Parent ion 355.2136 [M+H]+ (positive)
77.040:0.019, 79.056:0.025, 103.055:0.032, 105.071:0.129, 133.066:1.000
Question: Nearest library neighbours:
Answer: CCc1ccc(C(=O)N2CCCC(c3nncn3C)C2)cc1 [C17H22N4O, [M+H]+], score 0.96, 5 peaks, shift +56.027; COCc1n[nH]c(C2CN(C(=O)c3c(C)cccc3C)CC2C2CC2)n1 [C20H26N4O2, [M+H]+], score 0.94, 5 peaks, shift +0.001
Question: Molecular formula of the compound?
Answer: C20H26N4O2
Question: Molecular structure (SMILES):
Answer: CCc1ccc(C(=O)N2CCN(C(=O)c3ccnn3C(C)C)CC2)cc1
Question: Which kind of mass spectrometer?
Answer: Bruker timsTOF Pro 2
Question: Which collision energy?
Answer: 40 eV
Question: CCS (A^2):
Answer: 188.6
